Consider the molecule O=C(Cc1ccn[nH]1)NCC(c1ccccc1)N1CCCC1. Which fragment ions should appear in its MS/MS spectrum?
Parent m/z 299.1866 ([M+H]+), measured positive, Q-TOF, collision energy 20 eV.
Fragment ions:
strong (>30%): 120.0814 228.1137
medium (5-30%): 211.0878 299.1872
weak (<5%): 109.0404 210.1038
